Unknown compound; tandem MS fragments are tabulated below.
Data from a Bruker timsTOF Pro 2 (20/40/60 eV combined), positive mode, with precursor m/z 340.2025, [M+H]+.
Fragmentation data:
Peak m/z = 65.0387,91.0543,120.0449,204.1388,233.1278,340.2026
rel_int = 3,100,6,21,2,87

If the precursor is [M+H]+, then M = 340.2025 - 1.0073 = 339.1952 Da.
Accurate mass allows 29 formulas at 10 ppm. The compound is C20H25N3O2 (+1.6 ppm, 10 rings plus double bonds).
What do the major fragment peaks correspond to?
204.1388 C13H18NO+, loss of C7H8N2O
120.0449 C7H6NO+, loss of C13H20N2O
91.0543 C7H7+, loss of C13H19N3O2; benzyl/tropylium
Rough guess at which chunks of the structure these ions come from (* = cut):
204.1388 *C1CN(Cc2ccccc2)CCC1CO
120.0449 *C(=O)c1cncc(C)c1
91.0543 *Cc1ccccc1
The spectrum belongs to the C20H25N3O2 compound n1cc(C)cc(C(=O)NC2CN(Cc3ccccc3)CCC2CO)c1.
